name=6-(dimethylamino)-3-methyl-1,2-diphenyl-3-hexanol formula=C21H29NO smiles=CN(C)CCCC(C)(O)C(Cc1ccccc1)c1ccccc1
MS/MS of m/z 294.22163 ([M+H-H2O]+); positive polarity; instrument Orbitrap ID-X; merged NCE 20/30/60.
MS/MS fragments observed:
58.06490 11
69.06960 7
84.08041 5
91.05385 69
103.05369 5
105.06955 21
117.06955 5
129.06948 8
131.08522 26
145.10092 5
166.07712 5
167.08533 8
171.11657 4
181.10097 17
207.11668 4
294.22153 100
